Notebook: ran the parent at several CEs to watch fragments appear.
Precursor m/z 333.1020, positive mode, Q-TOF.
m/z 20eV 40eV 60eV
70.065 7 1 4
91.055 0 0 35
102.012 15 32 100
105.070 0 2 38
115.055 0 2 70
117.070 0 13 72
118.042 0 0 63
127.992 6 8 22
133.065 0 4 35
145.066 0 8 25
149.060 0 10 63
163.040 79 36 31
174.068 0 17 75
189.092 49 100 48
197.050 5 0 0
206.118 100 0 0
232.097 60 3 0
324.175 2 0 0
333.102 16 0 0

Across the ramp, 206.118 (C12H16NO2+) is the base peak at the low end and 102.012 (C2H4N3S+) at the high end.
Question: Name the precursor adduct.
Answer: [M+H]+
Question: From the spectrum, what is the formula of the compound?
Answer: C15H16N4O3S
Question: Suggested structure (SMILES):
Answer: O=C(Nc1nncs1)N1CCCC1c1ccc2c(c1)OCCO2
Question: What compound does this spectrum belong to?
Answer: 2-(2,3-dihydro-1,4-benzodioxin-6-yl)-N-(1,3,4-thiadiazol-2-yl)pyrrolidine-1-carboxamide
